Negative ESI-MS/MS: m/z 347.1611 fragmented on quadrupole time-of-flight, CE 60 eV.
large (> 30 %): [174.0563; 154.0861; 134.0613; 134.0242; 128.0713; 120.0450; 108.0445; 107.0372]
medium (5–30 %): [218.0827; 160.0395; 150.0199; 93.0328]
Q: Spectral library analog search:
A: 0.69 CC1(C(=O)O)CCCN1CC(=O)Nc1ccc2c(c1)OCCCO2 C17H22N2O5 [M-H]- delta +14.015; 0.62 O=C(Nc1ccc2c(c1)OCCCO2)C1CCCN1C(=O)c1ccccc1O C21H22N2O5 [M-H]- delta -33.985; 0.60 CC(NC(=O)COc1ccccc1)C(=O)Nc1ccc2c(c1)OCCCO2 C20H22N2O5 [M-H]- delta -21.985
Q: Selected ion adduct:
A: [M-H]-
Q: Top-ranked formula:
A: C18H24N2O5
Q: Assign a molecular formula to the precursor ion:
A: C18H23N2O5-
Q: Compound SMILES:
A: CC(C(=O)Nc1ccc2c(c1)OCCCO2)N1CCC(C(=O)O)CC1
